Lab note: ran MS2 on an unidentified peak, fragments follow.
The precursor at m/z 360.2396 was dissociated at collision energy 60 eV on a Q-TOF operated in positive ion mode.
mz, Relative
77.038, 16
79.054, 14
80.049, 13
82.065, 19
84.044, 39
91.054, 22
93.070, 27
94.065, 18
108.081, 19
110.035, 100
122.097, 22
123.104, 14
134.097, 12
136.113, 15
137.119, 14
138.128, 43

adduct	[M+H]+
formula	C19H29N5O2
smiles	Cc1n[nH]nc1C(=O)N1CCCC2C(NC(=O)CC3(C)CC3)C(C)(C)C21
